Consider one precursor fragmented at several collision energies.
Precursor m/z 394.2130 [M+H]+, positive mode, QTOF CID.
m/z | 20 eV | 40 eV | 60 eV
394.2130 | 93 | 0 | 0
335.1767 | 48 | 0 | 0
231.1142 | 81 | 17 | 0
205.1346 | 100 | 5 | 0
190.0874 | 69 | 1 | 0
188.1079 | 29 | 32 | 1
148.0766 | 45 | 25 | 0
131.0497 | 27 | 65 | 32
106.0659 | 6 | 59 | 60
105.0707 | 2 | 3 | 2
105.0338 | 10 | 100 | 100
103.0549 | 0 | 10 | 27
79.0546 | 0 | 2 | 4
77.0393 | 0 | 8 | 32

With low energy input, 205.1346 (C12H17N2O+) is the prominent product ion; with high energy input, 105.0338 (C7H5O+) is.
Q: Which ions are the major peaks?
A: 335.1767 C21H23N2O2+, 231.1142 C13H15N2O2+, 205.1346 C12H17N2O+, 190.0874 C11H12NO2+, 188.1079 C12H14NO+, 148.0766 C9H10NO+, 131.0497 C9H7O+, 106.0659 C7H8N+
Q: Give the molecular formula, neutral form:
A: C23H27N3O3
Q: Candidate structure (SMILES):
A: CC(=O)NC(CC(=O)NC1CCN(C(=O)c2ccccc2)CC1)c1ccccc1
